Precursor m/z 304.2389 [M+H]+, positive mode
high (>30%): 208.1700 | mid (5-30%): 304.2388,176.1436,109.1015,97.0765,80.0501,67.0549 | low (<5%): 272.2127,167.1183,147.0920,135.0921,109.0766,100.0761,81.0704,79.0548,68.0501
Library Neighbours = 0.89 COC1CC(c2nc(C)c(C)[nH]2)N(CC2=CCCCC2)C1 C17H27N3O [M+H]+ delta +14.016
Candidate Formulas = C18H29N3O (+1.9 ppm), C16H34NO2P (-3.6 ppm), C17H34ClNO (-4.2 ppm), C11H26FN9 (+6.9 ppm), C15H33N3OS (-9.3 ppm); 6 CHNOPSFCl formulas within 10 ppm
Formula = C18H29N3O
Fragments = 208.1700 C13H22NO+, 176.1436 C12H18N+, 109.1015 C8H13+, 100.0761 C5H10NO+, 97.0765 C5H9N2+, 81.0704 C6H9+, 80.0501 C5H6N+, 67.0549 C5H7+
Rdbe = 6
Smiles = C1C(OC)CC(c2nc(C)c(C)[nH]2)N1CCC1=CCCCC1
Instrument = Bruker timsTOF Pro 2
Collision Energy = stepped 20/40/60 eV
Ccs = 173.9
